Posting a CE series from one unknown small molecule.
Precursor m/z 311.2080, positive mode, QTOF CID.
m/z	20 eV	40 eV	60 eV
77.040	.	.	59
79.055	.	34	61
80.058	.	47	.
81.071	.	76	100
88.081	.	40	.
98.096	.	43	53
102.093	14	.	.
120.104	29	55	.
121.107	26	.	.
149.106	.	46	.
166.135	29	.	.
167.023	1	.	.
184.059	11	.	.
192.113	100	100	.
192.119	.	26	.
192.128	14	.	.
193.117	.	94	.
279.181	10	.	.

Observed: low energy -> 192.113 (C10H14N3O+) base peak; high energy -> 81.071 (C6H9+) base peak.
- Adduct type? [M+H]+
- Major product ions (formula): 192.128 C11H16N2O+; 192.113 C10H14N3O+; 166.135 C9H16N3+; 149.106 C9H13N2+; 102.093 C5H12NO+; 98.096 C6H12N+; 81.071 C6H9+; 79.055 C6H7+
- Which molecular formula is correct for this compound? C15H26N4O3
- SMILES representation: COCCC(CO)NC(=O)NC1CCCCC1n1cccn1
